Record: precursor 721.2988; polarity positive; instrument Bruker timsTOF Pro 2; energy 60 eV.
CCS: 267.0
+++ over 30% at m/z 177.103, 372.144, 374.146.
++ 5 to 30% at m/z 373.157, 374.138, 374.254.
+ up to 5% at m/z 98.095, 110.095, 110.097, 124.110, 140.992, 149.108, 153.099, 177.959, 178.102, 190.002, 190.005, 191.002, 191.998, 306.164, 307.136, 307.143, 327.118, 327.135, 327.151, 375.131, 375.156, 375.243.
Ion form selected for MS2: [2M+Na]+. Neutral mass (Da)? 349.1557. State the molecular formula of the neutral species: C18H24ClN3O2. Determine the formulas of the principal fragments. 372.144 C18H24ClN3NaO2+; 149.108 C9H13N2+; 110.097 C7H12N+. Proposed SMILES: NC(=O)C1(N2CCCCC2)CCN(C(=O)c2ccccc2Cl)CC1.
